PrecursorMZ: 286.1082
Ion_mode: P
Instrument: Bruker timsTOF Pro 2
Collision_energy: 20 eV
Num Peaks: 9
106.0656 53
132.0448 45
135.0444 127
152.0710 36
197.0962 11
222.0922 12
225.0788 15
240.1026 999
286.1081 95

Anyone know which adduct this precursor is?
[M+H]+
So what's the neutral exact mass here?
285.1001
Major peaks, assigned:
240.1026 C15H14NO2+; 152.0710 C8H10NO2+; 135.0444 C8H7O2+; 132.0448 C8H6NO+; 106.0656 C7H8N+
Fragment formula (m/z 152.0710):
C8H10NO2+
Assigned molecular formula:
C16H15NO4
rdbe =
10
Structural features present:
carboxylic acid, amide, phenol, benzene ring
Canonical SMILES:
Cc1ccc(C(=O)Nc2cccc(CC(=O)O)c2)c(O)c1
